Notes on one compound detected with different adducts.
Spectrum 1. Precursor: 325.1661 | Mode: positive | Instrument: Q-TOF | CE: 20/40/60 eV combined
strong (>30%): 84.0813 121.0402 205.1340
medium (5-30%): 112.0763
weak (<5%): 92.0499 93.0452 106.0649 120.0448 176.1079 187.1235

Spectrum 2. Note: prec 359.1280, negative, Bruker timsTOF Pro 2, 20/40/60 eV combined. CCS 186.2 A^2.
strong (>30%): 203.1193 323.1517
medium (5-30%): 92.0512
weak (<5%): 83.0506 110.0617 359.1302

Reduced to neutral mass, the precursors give 324.1588 from 325.1661 as [M+H]+; 324.1586 from 359.1280 as [M+Cl]-.
Formula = C18H20N4O2
Fragments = from the [M+H]+ precursor, 205.1340 C12H17N2O+, 187.1235 C12H15N2+, 121.0402 C6H5N2O+, 112.0763 C6H10NO+, 84.0813 C5H10N+
Smiles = O=C(Nc1ccccc1)C1CCCN(C(=O)Nc2ccncc2)C1
